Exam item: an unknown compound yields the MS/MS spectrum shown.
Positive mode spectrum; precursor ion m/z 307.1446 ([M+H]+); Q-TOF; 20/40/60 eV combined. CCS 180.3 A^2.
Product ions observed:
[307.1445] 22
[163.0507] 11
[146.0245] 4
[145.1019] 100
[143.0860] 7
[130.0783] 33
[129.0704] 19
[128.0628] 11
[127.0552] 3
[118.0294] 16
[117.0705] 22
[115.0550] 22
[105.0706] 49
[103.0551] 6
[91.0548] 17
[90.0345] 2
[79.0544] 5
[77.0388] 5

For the [M+H]+ case the neutral comes to 307.1446 - 1.0073 = 306.1373 Da.
Taking C19H18N2O2 from the 33 candidates at 10 ppm (+1.6 ppm error, RDBE 12).
So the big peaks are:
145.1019 C11H13+, loss of C8H6N2O2
130.0783 C10H10+, loss of C9H9N2O2
129.0704 C10H9+, loss of C9H10N2O2
117.0705 C9H9+, loss of C10H10N2O2
115.0550 C9H7+, loss of C10H12N2O2
105.0706 C8H9+, loss of C11H10N2O2
91.0548 C7H7+, loss of C12H12N2O2; benzyl/tropylium
Possible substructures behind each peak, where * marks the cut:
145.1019 *C1CC(c2ccccc2C)C1
130.0783 *c1ccccc1C1CC(*)C1
129.0704 *c1ccccc1C1CC(*)C1
105.0706 *C(*)c1ccccc1C
Formula C19H18N2O2 - structure Cc1ccccc1C1CC(NC(=O)c2nccc3occc23)C1.
